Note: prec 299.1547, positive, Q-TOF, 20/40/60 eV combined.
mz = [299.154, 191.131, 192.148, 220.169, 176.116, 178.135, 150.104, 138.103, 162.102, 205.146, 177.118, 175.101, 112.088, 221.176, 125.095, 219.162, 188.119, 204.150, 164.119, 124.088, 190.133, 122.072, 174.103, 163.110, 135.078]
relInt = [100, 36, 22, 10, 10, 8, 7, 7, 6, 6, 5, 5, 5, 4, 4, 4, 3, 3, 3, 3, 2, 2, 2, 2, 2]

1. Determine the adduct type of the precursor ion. [M+H]+
2. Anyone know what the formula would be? C13H22N4O2S
3. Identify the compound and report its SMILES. CC(C)c1n[nH]c(C2CN(S(C)(=O)=O)CC2C2CC2)n1
